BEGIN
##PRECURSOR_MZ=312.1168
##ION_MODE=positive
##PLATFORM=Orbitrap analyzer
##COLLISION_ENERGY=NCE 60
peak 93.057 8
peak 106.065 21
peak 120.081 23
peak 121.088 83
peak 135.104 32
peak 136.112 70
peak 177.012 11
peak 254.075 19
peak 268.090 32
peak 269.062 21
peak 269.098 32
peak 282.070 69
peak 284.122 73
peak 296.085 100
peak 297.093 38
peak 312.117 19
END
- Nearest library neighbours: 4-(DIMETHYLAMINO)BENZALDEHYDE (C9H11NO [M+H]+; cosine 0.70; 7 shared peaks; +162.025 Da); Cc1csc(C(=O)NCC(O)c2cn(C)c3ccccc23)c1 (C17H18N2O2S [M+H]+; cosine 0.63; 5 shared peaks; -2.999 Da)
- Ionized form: [M+H]+
- Provide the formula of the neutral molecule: C17H17N3OS
- Annotated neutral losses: CO (carbon monoxide) to 284.122
- Assigned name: N-(1,3-benzothiazol-2-yl)-2-tert-butylpyridine-4-carboxamide
- Suggested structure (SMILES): n1c(NC(=O)c2ccnc(C(C)(C)C)c2)sc2ccccc12
